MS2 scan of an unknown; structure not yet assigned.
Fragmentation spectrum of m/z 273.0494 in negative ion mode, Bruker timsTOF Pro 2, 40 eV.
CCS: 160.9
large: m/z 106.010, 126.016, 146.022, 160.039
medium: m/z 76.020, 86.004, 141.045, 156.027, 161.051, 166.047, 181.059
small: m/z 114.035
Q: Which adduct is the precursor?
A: [M-H]-
Q: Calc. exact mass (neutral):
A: 274.0565
Q: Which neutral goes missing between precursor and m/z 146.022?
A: C5H5NO3
Q: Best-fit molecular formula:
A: C11H9F3N2O3
Q: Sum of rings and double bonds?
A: 7
Q: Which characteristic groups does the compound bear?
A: carboxylic acid; amide; pyridine; trifluoromethyl
Q: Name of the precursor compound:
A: 1-[5-(trifluoromethyl)pyridine-2-amido]cyclopropane-1-carboxylic acid
Q: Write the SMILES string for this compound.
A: O=C(NC1(C(=O)O)CC1)c1ccc(C(F)(F)F)cn1
